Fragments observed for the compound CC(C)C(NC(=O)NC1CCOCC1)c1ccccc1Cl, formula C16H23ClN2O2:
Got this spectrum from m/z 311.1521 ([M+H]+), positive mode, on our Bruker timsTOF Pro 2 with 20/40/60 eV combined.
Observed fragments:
67.0545 : 8, 85.0651 : 23, 89.0388 : 5, 90.0462 : 2, 99.0003 : 3, 102.0920 : 100, 103.0547 : 3, 125.0161 : 76, 139.0316 : 3, 167.0626 : 3, 311.1522 : 4
